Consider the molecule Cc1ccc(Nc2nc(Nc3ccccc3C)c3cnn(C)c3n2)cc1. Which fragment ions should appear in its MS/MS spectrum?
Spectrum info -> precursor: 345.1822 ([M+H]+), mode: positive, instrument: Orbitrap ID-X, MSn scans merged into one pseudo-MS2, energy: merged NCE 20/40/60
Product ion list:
89.038[0.06] 91.054[0.12] 97.063[0.05] 106.065[0.05]
108.081[0.04] 116.049[0.10] 194.097[0.05] 212.106[0.05]
213.114[0.12] 238.109[0.09] 328.156[0.04] 345.182[1.00]
